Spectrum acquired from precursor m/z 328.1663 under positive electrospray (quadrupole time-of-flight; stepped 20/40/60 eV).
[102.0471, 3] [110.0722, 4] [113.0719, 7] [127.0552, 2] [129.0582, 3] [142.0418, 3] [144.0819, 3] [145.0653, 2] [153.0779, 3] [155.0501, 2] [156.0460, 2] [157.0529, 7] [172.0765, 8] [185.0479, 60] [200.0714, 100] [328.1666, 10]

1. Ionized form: [M+H]+
2. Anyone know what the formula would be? C18H21N3O3
3. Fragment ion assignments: 200.0714 C12H10NO2+; 185.0479 C11H7NO2+; 172.0765 C11H10NO+
4. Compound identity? 1-{4-[4-(2-methoxyphenyl)-1H-pyrrole-3-carbonyl]piperazin-1-yl}ethan-1-one
5. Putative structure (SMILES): COc1ccccc1-c1c[nH]cc1C(=O)N1CCN(C(C)=O)CC1
